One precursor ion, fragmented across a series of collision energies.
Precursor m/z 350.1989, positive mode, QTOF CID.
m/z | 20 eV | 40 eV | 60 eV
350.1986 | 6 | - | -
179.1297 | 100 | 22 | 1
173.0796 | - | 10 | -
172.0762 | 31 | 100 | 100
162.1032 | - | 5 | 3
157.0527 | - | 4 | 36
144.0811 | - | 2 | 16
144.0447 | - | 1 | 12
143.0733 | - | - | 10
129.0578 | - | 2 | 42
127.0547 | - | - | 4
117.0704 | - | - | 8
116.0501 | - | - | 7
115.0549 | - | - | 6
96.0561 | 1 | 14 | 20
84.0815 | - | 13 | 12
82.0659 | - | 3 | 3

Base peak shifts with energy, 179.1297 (C9H15N4+) first, then 172.0762 (C11H10NO+) at the top of the ramp.
{"adduct": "[M+H]+", "fragments": "179.1297 C9H15N4+, 172.0762 C11H10NO+, 157.0527 C8H5N4+, 144.0811 C10H10N+, 144.0447 C9H6NO+, 129.0578 C9H7N+, 96.0561 C4H6N3+, 84.0815 C5H10N+", "formula": "C20H23N5O", "smiles": "CCc1cccc2c(C(=O)N3CCC(Nc4cccnn4)CC3)c[nH]c12"}
